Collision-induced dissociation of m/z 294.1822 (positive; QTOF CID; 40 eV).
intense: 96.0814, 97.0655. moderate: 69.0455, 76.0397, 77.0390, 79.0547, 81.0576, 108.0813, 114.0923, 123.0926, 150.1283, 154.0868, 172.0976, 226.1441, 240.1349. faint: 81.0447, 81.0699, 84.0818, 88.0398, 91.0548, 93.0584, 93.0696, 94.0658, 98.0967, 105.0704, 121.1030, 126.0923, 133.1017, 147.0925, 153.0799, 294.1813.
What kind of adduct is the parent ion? [M+H]+. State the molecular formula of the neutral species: C15H23N3O3. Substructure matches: amide; alcohol; imidazole. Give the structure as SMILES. O=C(COCC1CC1)NC1CC(Cn2ccnc2)CC1O.
